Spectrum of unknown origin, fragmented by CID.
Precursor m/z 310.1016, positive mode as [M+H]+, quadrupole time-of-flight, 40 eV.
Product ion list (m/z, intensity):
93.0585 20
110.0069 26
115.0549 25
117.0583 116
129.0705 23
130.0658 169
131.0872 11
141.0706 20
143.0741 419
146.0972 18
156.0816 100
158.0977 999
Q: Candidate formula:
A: C17H15N3OS
Q: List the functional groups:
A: aniline nitrogen; benzene ring; thiophene
Q: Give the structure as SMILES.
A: c1csc(-c2noc(CN3CC4(CC4)c4ccccc43)n2)c1
Q: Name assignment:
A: 1'-{[3-(thiophen-2-yl)-1,2,4-oxadiazol-5-yl]methyl}-1',2'-dihydrospiro[cyclopropane-1,3'-indole]
